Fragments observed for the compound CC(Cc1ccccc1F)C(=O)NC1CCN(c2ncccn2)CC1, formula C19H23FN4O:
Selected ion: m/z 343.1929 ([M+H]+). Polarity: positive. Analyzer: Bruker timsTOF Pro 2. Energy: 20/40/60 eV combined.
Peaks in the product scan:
Big peaks [30-100%]: 108.056 [C5H6N3+]	109.045 [C7H6F+]	162.103 [C9H12N3+]	343.194 [C19H24FN4O+]
Mid-size peaks [5-30%]: 134.072 [C7H8N3+]	137.077 [C9H10F+]	179.130 [C9H15N4+]
Small peaks [0-5%]: 79.029 [C4H3N2+]	83.029
CCS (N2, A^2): 172.8
